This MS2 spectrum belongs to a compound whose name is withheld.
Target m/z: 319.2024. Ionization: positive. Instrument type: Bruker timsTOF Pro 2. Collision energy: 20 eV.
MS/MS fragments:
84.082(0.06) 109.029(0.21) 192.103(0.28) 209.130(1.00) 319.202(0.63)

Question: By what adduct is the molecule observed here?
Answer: [M+H]+
Question: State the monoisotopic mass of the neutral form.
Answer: 318.1943
Question: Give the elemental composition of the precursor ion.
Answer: C18H27N2O3+
Question: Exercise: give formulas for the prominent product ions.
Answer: 209.130 C11H17N2O2+; 192.103 C11H14NO2+; 109.029 C6H5O2+; 84.082 C5H10N+
Question: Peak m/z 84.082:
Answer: C5H10N+
Question: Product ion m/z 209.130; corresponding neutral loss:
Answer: C7H10O
Question: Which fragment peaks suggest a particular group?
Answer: 84.082 = tetrahydropyridinium (piperidine type)
Question: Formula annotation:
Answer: C18H26N2O3
Question: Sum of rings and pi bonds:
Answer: 7
Question: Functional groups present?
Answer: amide, piperidine, furan
Question: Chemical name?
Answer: 2-cyclopentyl-N-[1-(5-methylfuran-3-carbonyl)piperidin-4-yl]acetamide
Question: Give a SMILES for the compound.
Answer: Cc1cc(C(=O)N2CCC(NC(=O)CC3CCCC3)CC2)co1
